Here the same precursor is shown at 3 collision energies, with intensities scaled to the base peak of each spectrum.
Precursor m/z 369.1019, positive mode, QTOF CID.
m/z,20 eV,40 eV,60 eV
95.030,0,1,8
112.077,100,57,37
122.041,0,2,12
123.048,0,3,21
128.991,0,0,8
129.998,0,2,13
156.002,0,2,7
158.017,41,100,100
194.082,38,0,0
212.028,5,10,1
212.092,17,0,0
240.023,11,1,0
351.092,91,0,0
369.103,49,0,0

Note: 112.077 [C6H10NO+] is the top peak at low CE, replaced by 158.017 [C7H6ClFN+] once the energy is high.
- Adduct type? [M+H]+
- Main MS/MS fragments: 351.092 C17H17ClFN2O3+; 240.023 C11H8ClFNO2+; 212.092 C10H14NO4+; 158.017 C7H6ClFN+; 129.998 C6H4ClF+; 123.048 C7H6FN+; 122.041 C7H5FN+; 112.077 C6H10NO+
- What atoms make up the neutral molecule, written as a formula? C17H18ClFN2O4
- What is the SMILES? O=C(O)CC1CC(NC(=O)C2CC(=O)N(c3ccc(Cl)c(F)c3)C2)C1
